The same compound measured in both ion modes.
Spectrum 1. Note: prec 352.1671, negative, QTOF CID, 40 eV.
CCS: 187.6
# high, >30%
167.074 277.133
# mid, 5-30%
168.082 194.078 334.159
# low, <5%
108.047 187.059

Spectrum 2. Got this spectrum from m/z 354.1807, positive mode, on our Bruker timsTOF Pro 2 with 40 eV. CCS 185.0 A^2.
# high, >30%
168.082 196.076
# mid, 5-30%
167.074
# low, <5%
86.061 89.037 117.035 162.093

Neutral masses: 353.1744 from 352.1671 as [M-H]-, 353.1734 from 354.1807 as [M+H]+.
formula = C20H23N3O3
fragments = from the [M-H]- precursor, 334.159 C20H20N3O2-, 168.082 C12H10N-, 167.074 C12H9N-
smiles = COCC1(C(N)=O)CCCN1C(=O)c1cccc(Nc2ccccc2)c1
name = 2-(methoxymethyl)-1-[3-(phenylamino)benzoyl]pyrrolidine-2-carboxamide
